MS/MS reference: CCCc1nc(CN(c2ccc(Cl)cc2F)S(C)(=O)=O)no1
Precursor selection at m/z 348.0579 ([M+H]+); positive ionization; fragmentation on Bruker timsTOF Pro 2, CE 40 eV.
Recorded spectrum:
(71.0491,4)  (156.0016,23)(C7H4ClFN+)  (157.0093,100)  (164.0625,6)  (190.0419,5)  (191.0486,4)  (198.0226,3)(C8H6ClFN3+)  (199.0303,4)  (226.0179,3)(C9H6ClFN3O+)  (269.0726,14)
